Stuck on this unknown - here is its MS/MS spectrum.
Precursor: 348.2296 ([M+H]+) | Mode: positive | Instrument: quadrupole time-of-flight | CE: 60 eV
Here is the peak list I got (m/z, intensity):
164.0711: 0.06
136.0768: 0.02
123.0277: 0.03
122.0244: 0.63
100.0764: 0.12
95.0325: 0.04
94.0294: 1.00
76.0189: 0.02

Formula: C19H29N3O3
Groups: amide, tertiary amine, pyridine, piperidine, morpholine
Smiles: CC(C)Oc1cncc(C(=O)N2CCCC(CN3CCOCC3)C2)c1
Name: 4-{[(3R)-1-[5-(propan-2-yloxy)pyridine-3-carbonyl]piperidin-3-yl]methyl}morpholine
